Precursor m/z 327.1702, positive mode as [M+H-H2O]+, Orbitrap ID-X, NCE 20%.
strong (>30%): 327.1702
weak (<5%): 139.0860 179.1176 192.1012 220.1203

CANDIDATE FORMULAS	C19H24N2O4 (-0.3 ppm), C12H24N8O2S (-2.3 ppm), C20H25FN2S (+3.6 ppm), C16H25FN2O5 (-3.7 ppm), C10H23F3N8S (+4.8 ppm); 26 CHNOPSFCl formulas within 5 ppm
FORMULA	C19H24N2O4
PRECURSOR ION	C19H23N2O3+
FRAGMENTS	220.1203 C12H16N2O2+; 139.0860 C7H11N2O+
SMILES	Cc1ccccc1OCC(=O)N1CCN(CC(O)c2ccco2)CC1
